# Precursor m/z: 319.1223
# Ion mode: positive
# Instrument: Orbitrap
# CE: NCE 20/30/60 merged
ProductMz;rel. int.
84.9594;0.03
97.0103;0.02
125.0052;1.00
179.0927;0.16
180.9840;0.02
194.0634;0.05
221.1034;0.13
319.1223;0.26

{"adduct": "[M+H]+", "neutral_mass": "318.1150", "precursor_ion": "C15H19N4O2S+", "fragments": "221.1034 C10H13N4O2+; 194.0634 C10H12NOS+; 179.0927 C8H11N4O+; 125.0052 C6H5OS+", "formula": "C15H18N4O2S", "rdbe": "9", "groups": "amide, pyrrolidine, thiophene, pyrazole", "smiles": "CC(=O)Nc1cnn(C2CCN(C(=O)c3cc(C)cs3)C2)c1"}
